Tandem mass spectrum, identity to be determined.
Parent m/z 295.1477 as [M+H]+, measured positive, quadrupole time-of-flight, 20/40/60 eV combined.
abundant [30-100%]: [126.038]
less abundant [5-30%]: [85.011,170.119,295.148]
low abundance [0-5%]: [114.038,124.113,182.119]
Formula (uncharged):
C15H22N2O2S
Contained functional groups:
carboxylic acid, tertiary amine, pyrrolidine, thiazole
Resolved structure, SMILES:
Cc1nc(C)c(CN2C(C(=O)O)CC3CCCCC32)s1
